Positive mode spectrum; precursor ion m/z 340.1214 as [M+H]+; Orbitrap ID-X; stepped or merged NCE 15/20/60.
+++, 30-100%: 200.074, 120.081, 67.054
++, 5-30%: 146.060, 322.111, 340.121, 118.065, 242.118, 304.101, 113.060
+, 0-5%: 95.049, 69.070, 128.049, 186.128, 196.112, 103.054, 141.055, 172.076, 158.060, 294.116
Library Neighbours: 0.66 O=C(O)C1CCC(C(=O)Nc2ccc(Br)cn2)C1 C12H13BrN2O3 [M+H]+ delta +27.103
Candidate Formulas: C16H21NO5S (+0.2 ppm), C10H19F5N3O2P (+1.8 ppm), C16H19ClFN3O2 (-2.5 ppm), C18H23Cl2NO (-4.6 ppm); 33 CHNOPSFCl formulas within 5 ppm
Formula: C16H21NO5S
Smiles: c1cc(NC(=O)C2(C(=O)O)CCCC2)ccc1CCS(C)(=O)=O
